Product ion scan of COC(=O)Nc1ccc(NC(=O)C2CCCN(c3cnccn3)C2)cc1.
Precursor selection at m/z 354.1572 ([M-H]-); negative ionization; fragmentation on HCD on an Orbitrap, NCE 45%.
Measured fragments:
abundant	106.053 [C6H6N2-]	120.056 [C6H6N3-]	133.040 [C7H5N2O-]
less abundant	93.045 [C5H5N2-]	94.041 [C4H4N3-]	165.066 [C8H9N2O2-]	177.066 [C9H9N2O2-]	322.130 [C17H16N5O2-]
low abundance	145.040 [C8H5N2O-]	162.103 [C9H12N3-]	176.083 [C9H10N3O-]
